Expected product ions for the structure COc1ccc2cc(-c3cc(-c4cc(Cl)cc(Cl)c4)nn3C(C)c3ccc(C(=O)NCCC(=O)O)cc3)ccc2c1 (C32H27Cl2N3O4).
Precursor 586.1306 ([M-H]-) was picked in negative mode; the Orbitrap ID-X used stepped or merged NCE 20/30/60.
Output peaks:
146.0606 | 5; 324.0208 | 11; 352.0156 | 96; 367.0394 | 13; 500.0918 | 52; 514.1074 | 17; 554.1024 | 7; 586.1289 | 100
